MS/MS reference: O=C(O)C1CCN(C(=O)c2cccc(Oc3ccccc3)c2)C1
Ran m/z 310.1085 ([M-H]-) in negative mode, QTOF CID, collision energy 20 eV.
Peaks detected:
strong (>30%): 266.1186 [C17H16NO2-] 310.1084 [C18H16NO4-]
medium (5-30%): 169.0661 [C12H9O-] 212.0715 [C13H10NO2-]
weak (<5%): 93.0343 [C6H5O-]
CCS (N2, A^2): 246.8
